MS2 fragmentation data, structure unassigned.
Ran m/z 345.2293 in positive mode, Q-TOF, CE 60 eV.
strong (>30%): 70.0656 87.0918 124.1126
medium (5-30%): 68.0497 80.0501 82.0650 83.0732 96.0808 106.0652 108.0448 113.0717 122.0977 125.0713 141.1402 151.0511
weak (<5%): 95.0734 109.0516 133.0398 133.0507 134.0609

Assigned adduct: [M+H]+. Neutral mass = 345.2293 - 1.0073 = 344.2220 Da.
Got 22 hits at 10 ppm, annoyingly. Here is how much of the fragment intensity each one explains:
C12H28N10S +0.3 ppm, 93%
C19H28N4O2 +2.3 ppm, 100%
C14H29ClN8 +4.8 ppm, 93%
C12H25FN10O +6.8 ppm, 97%
Assigned: C19H28N4O2; ppm error +2.3; rings + double bonds 8.
Which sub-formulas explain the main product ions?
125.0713 C6H9N2O+, loss of C13H20N2O
124.1126 C8H14N+, loss of C11H15N3O2
87.0918 C4H11N2+, loss of C15H18N2O2
80.0501 C5H6N+, loss of C14H23N3O2
70.0656 C4H8N+, loss of C15H21N3O2; pyrrolinium (proline/pyrrolidine immonium)
Formula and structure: C19H28N4O2; O=C(NCc1ccnc(OCC2CC2)c1)NC1CCN(CC2CC2)C1
